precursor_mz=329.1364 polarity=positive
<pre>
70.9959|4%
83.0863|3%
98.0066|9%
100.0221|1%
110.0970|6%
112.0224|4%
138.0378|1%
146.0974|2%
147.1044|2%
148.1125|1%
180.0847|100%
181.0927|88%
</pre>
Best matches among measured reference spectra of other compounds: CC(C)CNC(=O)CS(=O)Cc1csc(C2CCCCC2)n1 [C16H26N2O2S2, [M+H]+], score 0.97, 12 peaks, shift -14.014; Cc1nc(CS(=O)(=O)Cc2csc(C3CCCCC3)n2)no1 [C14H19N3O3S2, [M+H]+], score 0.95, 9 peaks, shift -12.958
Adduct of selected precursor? [M+H]+
Neutral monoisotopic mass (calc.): 328.1279
Possible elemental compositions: C9H22Cl2N8O (-0.7 ppm), C15H24N2O2S2 (+3.7 ppm), C10H25ClN6S2 (+6.3 ppm); 58 CHNOPSFCl formulas within 10 ppm
Anyone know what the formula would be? C15H24N2O2S2
Resolved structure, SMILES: CCCNC(=O)CS(=O)Cc1csc(C2CCCCC2)n1
Instrument: Bruker timsTOF Pro 2
CE: 40 eV
Collision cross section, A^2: 175.4
